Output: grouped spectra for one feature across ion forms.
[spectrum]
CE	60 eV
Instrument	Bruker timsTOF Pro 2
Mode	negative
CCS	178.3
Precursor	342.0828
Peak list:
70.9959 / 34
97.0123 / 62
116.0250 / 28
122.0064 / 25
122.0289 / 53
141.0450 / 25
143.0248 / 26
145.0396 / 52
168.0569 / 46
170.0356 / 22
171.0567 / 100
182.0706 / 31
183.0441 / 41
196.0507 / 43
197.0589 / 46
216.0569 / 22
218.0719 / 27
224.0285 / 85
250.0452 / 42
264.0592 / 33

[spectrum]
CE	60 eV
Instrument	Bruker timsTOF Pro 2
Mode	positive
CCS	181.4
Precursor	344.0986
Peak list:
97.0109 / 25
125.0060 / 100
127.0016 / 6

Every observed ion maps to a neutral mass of 343.0901 from 342.0828 as [M-H]-, 343.0913 from 344.0986 as [M+H]+.
formula	C16H14FN5OS
fragments	from the [M+H]+ precursor, 125.0060 C6H5OS+; 97.0109 C5H5S+
smiles	Cc1ccsc1C(=O)Nc1cc(-n2nnnc2C2CC2)ccc1F
